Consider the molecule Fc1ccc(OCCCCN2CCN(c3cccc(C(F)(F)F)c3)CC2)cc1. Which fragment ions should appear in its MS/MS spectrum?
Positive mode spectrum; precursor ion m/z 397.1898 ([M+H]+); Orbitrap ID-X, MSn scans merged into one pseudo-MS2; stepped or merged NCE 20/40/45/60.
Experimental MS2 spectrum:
strong (>30%): 75.023 [C6H3+] 97.045 [C6H6F+] 125.040 [C7H6FO+] 397.190 [C21H25F4N2O+]
medium (5-30%): 55.054 [C4H7+] 70.065 [C4H8N+] 98.096 [C6H12N+] 113.040 [C6H6FO+] 123.035 167.087 [C10H12FO+] 188.068 [C9H9F3N+] 243.110 [C12H14F3N2+]
